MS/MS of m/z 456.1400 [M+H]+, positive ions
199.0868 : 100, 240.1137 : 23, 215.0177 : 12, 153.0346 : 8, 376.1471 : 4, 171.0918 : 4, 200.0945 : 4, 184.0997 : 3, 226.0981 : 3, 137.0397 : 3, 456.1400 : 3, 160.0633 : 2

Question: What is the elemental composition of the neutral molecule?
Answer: C23H22FN3O4S
Question: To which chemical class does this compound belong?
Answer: Organoheterocyclic compounds > Benzoxazepines
Question: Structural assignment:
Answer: Cc1c(C(=O)N2CCOc3ccc(-c4ccc(N)nc4)cc3C2)ccc(S(C)(=O)=O)c1F
Question: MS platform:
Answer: Orbitrap ID-X
Question: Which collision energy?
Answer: NCE 60
